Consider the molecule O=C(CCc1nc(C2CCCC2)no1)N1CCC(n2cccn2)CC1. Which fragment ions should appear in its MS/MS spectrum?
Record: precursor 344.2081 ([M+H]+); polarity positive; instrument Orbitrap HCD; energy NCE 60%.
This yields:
- Mid-size peaks (5–30 %): 84.044, 100.039, 94.065, 56.049
- Big peaks (> 30 %): 84.080, 55.018, 137.071, 165.066, 67.054, 83.060, 69.070, 138.091
